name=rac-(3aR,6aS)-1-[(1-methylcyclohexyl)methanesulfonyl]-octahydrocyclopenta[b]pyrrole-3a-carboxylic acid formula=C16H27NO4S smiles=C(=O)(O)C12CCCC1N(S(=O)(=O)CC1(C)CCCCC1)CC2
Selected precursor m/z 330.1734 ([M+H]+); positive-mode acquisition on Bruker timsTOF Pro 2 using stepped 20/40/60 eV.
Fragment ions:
110.097 / 100 = C7H12N+; 156.103 / 47 = C8H14NO2+; 312.163 / 34 = C16H26NO3S+; 284.168 / 33 = C15H26NO2S+; 69.070 / 27 = C5H9+; 111.118 / 26 = C8H15+; 138.092 / 9 = C8H12NO+; 202.052 / 6 = C8H12NO3S+; 81.070 / 4 = C6H9+; 93.071 / 4 = C7H9+; 82.065 / 4 = C5H8N+; 108.082 / 3 = C7H10N+
Ion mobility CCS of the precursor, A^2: 174.2
